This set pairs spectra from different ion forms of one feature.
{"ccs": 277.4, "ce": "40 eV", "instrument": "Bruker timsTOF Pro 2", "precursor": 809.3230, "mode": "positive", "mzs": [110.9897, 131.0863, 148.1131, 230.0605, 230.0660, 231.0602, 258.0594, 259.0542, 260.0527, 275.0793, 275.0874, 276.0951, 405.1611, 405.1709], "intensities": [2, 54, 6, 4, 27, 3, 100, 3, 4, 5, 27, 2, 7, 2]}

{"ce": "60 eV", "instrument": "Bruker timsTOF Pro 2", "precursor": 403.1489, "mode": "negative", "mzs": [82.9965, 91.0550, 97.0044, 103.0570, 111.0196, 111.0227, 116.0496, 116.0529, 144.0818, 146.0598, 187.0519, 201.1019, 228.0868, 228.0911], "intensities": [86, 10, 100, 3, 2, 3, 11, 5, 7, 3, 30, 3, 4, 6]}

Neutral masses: 404.1579 from 809.3230 as [2M+H]+; 404.1562 from 403.1489 as [M-H]-.
Formula	C24H24N2O2S
Fragments	from the [M-H]- precursor, 187.0519 C10H7N2O2-; 144.0818 C10H10N-; 116.0496 C8H6N-; 91.0550 C7H7-; 82.9965 C4H3S-
Smiles	O=C(NC(Cc1ccccc1)C(=O)NC1CCCc2ccccc21)c1cccs1
